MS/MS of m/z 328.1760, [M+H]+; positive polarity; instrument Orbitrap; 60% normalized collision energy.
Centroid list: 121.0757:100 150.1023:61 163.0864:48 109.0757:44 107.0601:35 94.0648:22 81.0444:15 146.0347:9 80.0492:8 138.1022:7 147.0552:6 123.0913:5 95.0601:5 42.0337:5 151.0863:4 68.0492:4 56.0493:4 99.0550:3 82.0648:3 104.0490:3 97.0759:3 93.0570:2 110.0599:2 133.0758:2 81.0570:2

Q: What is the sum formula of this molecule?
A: C17H21N5O2
Q: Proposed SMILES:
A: CC(=O)Nc1cccc(NC(=O)CN2Cc3cn[nH]c3C(C)C2)c1
